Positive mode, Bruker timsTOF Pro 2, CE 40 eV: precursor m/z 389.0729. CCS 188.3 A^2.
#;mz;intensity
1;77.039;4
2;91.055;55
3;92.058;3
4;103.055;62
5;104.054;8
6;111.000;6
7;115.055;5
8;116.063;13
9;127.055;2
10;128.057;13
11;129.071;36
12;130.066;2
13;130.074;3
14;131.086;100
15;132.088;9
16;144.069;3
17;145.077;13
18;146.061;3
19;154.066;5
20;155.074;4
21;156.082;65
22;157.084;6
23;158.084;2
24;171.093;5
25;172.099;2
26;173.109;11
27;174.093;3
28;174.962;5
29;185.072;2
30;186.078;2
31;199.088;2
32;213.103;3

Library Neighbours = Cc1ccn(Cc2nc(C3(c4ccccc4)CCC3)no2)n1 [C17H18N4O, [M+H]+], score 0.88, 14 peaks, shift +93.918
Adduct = [M+H]+
Neutral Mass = 388.0648
Formula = C19H17ClN2O3S
Smiles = C(c1nc(C2(c3ccccc3)CCC2)no1)S(=O)(=O)c1ccc(Cl)cc1
Name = 5-[(4-chlorobenzenesulfonyl)methyl]-3-(1-phenylcyclobutyl)-1,2,4-oxadiazole
